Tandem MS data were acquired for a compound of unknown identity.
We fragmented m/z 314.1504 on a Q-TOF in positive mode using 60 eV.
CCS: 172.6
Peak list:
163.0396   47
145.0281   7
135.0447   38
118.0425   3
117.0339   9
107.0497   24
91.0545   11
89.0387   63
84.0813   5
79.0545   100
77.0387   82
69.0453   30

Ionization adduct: [M+H]+. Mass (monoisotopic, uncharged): 313.1426. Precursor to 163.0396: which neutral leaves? C8H13N3. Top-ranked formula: C17H19N3O3. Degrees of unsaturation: 10. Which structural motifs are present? carboxylic acid; amide; benzene ring; imidazole. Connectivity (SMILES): O=C(O)Cc1ccc(C(=O)NC2CCCC2n2ccnc2)cc1.
